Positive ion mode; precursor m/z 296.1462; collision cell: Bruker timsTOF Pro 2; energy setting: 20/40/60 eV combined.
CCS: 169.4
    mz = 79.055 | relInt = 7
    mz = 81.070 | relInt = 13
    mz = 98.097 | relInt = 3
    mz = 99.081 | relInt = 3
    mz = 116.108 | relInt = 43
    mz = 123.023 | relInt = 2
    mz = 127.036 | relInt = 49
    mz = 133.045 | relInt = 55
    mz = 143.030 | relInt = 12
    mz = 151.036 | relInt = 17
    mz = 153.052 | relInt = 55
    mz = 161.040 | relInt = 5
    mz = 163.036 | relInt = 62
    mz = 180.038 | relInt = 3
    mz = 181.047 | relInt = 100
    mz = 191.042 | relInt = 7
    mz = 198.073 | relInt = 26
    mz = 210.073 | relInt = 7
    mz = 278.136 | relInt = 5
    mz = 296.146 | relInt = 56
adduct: [M+H]+
formula: C16H19F2NO2
smiles: O=C(NCCC1CCCO1)C1CC1c1ccc(F)cc1F
name: 2-(2,4-difluorophenyl)-N-[2-(oxolan-2-yl)ethyl]cyclopropane-1-carboxamide
